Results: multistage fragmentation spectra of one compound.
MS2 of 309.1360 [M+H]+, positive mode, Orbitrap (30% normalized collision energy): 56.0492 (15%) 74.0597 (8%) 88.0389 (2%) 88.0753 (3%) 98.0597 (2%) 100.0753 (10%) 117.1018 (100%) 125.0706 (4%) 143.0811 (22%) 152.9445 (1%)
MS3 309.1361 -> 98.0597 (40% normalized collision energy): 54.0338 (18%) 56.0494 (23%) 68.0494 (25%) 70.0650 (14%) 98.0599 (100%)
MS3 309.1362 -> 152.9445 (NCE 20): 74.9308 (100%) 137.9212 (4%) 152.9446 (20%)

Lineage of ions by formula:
C14H18FN4O3+ -(C9H10FN3O2)-> C5H8NO+
Which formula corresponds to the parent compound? C14H17FN4O3. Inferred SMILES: NCC1CN(C(=O)NCc2noc3ccc(F)cc23)CCO1.
